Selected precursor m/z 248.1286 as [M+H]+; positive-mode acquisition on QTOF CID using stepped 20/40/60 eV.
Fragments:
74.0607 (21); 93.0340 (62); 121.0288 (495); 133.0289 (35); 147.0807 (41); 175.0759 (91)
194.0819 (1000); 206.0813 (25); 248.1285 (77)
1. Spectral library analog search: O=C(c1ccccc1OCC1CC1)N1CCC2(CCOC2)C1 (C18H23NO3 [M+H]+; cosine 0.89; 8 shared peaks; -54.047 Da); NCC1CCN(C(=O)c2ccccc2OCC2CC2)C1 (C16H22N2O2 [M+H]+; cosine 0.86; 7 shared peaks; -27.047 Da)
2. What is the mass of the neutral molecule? 247.1208
3. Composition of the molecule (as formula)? C14H17NO3
4. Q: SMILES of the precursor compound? O=C(c1ccccc1OCC1CC1)N1CC(O)C1
